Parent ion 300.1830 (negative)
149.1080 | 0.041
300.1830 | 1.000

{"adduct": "[M-H]-", "candidate_formulas": "C16H23N5O (+0.1 ppm), C8H25ClFN9 (-0.9 ppm), C15H27NO5 (+4.5 ppm); 6 CHNOPSFCl formulas within 5 ppm", "formula": "C16H23N5O", "fragments": "149.1080 C9H13N2-", "smiles": "CC(C)n1cc(NC(=O)c2cc(C3CCCCC3)[nH]n2)cn1", "instrument": "Orbitrap ID-X", "collision_energy": "NCE 20"}
